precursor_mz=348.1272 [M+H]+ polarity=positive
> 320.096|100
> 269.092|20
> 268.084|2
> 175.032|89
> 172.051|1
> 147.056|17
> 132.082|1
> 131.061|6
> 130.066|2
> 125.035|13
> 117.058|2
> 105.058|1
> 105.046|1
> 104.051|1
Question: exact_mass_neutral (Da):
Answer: 347.1194
Question: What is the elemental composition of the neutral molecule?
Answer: C16H15F2N5O2
Question: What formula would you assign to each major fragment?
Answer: 320.096 C14H12F2N5O2+; 131.061 C5H8FN2O+
Question: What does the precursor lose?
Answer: C2H4 (ethylene) to 320.096
Question: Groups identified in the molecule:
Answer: pyridine, pyrazole
Question: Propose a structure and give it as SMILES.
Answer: c1(OC(F)F)cc(-c2nc(C3(c4ccncc4)CCC3)no2)nn1C
Question: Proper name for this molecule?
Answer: 4-(1-{5-[5-(difluoromethoxy)-1-methyl-1H-pyrazol-3-yl]-1,2,4-oxadiazol-3-yl}cyclobutyl)pyridine
Question: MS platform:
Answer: Bruker timsTOF Pro 2
Question: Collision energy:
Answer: 40 eV
Question: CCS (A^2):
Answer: 188.5
